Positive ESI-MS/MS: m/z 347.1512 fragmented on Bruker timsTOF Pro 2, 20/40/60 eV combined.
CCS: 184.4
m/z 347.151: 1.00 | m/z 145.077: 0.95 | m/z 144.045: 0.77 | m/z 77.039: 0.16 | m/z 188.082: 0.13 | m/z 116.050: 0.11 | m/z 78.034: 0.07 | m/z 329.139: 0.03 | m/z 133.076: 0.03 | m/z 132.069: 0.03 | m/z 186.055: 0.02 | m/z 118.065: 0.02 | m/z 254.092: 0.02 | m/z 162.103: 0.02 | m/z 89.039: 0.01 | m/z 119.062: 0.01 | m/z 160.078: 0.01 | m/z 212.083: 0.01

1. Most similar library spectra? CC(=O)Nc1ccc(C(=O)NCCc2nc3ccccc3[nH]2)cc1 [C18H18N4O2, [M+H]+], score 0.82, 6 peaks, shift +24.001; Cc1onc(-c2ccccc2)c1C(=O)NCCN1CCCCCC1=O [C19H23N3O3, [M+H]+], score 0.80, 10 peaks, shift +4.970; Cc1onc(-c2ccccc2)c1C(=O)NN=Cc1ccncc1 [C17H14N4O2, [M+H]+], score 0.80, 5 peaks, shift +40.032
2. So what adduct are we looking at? [M+H]+
3. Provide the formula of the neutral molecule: C20H18N4O2
4. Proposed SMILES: Cc1onc(-c2ccccc2)c1C(=O)NCCc1cn2ccccc2n1
5. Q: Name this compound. N-(2-{imidazo[1,2-a]pyridin-2-yl}ethyl)-5-methyl-3-phenyl-1,2-oxazole-4-carboxamide
